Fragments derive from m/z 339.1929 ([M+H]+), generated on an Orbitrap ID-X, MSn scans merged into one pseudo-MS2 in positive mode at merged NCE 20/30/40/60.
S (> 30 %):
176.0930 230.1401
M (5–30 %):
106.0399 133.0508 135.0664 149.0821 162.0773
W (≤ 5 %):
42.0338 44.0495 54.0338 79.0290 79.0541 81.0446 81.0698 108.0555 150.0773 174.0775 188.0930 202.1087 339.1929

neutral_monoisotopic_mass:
338.1855
From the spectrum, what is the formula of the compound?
C18H22N6O
Molecular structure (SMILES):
Cc1cccc(OCC2CCCN(c3ncnc4c3ncn4C)C2)n1
